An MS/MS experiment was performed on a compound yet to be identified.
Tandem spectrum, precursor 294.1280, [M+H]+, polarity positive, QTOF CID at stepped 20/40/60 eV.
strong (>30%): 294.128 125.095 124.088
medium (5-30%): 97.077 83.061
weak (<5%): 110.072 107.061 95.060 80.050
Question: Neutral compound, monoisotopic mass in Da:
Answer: 293.1198
Question: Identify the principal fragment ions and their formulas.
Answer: 124.088 C6H10N3+; 107.061 C6H7N2+; 97.077 C5H9N2+
Question: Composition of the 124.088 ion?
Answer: C6H10N3+
Question: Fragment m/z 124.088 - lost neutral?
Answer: C8H10O2S
Question: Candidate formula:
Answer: C14H19N3O2S
Question: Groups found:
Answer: aniline nitrogen; sulfonamide; benzene ring; pyrazole
Question: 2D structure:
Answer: Cc1ccc(C)c(S(=O)(=O)Nc2c(C)c(C)nn2C)c1
Question: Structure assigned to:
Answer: 2,5-dimethyl-N-(1,3,4-trimethyl-1H-pyrazol-5-yl)benzene-1-sulfonamide
